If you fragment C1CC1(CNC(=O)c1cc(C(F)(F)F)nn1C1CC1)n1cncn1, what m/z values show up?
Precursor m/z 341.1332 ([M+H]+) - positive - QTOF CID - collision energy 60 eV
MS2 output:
peak_mz:
70.0408,77.0396,127.0356,128.0313,143.0059,147.0168,149.0325,155.0422,163.0118,175.0485,177.0279,203.0434
RA:
33.6,28.8,44.7,29.7,27.0,40.8,68.9,74.8,100.0,68.7,63.8,97.8
ion:
C2H4N3+,-,-,-,C5HF2N2O+,C5H2F3N2+,C5H4F3N2+,-,C5H2F3N2O+,C7H6F3N2+,C6H4F3N2O+,C8H6F3N2O+
CCS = 183.6
